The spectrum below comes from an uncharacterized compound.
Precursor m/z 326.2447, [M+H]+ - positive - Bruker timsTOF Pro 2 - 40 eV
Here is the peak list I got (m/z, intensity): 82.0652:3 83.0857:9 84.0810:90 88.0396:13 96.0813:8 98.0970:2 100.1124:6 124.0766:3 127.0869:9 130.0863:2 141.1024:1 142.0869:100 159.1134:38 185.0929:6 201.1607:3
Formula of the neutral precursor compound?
C17H31N3O3
SMILES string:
CC(C)OCC(=O)N1CCC(NC(=O)NC2CCCCC2)CC1
Proper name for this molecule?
1-cyclohexyl-3-{1-[2-(propan-2-yloxy)acetyl]piperidin-4-yl}urea
